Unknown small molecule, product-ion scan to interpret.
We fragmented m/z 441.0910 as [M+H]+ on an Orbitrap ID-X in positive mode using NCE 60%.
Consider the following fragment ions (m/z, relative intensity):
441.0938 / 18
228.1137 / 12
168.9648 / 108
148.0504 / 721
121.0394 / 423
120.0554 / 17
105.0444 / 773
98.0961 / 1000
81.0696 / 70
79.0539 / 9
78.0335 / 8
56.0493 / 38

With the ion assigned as [M+H]+, the free molecule has mass 441.0910 - 1.0073 = 440.0837.
The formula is C21H21BrN4O2 (-2.4 ppm, RDBE 13).
The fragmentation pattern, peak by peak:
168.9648 C7H6Br+, loss of C14H16N4O2
148.0504 C7H6N3O+, loss of C14H16BrNO
98.0961 C6H12N+, loss of C15H10BrN3O2
81.0696 C6H9+, loss of C15H13BrN4O2
Substructure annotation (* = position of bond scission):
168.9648 *Cc1ccccc1Br
148.0504 *c1nc(-c2ccncc2)no1
98.0961 *NC1(*)CCCCC1
81.0696 *C1(*)CCCCC1
Conclusion: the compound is O=C(Cc1ccccc1Br)NC1(c2nc(-c3ccncc3)no2)CCCCC1, formula C21H21BrN4O2.
